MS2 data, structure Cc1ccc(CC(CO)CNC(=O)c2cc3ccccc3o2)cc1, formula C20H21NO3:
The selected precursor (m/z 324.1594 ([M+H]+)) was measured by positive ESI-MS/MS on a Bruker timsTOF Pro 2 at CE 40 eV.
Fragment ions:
89.0396	7 "C7H5+"
91.0553	3 "C7H7+"
105.0710	34 "C8H9+"
117.0707	5 "C9H9+"
129.0703	2 "C10H9+"
130.0786	11 "C10H10+"
143.0864	3 "C11H11+"
145.0292	100 "C9H5O2+"
145.1021	30 "C11H13+"
